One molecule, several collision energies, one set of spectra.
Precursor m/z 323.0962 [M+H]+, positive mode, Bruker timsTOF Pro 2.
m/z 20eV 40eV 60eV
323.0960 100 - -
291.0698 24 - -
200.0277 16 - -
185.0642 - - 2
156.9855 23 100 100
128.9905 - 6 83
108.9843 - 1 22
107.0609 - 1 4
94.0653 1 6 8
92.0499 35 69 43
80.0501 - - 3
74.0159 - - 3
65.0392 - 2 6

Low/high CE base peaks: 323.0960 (C16H17ClFN2O2+) / 156.9855 (C7H3ClFO+).
Q: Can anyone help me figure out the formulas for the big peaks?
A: 291.0698 C15H13ClFN2O+, 200.0277 C9H8ClFNO+, 156.9855 C7H3ClFO+, 128.9905 C6H3ClF+, 108.9843 C6H2Cl+, 92.0499 C6H6N+
Q: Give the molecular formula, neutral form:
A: C16H16ClFN2O2
Q: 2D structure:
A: COCCN(Cc1cccnc1)C(=O)c1ccc(Cl)cc1F
